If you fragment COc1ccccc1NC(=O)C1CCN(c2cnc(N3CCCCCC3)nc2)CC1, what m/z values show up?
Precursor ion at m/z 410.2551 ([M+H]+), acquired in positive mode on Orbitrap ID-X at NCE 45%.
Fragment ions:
big peaks, over 30%: 287.1868 [C16H23N4O+], 259.1914 [C15H23N4+]
mid-size peaks, 5 to 30%: 410.2539 [C23H32N5O2+], 283.0512, 224.1393, 178.1337 [C10H16N3+], 135.0913, 69.0696 [C5H9+]
